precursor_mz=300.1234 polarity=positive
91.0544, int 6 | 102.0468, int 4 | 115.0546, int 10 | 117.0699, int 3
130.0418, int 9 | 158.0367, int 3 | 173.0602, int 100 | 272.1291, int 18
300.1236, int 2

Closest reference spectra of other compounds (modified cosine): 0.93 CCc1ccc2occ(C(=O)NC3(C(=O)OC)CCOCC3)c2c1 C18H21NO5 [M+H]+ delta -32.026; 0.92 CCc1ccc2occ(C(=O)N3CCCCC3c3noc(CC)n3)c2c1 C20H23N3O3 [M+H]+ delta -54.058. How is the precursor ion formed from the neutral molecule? [M+H-NH3]+. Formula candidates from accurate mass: C17H20N2O4 (+1.2 ppm), C10H17FN8O3 (+6.0 ppm), C10H25N2O7P (+8.7 ppm), C12H26F2N2OS2 (-8.8 ppm); 46 CHNOPSFCl formulas within 10 ppm. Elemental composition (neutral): C17H20N2O4. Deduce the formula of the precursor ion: C17H18NO4+. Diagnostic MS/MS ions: 91.0544 = benzyl/tropylium. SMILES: CCc1ccc2occ(C(=O)N3CCOC(C)C3C(N)=O)c2c1. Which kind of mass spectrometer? Bruker timsTOF Pro 2. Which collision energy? stepped 20/40/60 eV. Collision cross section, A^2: 167.7.
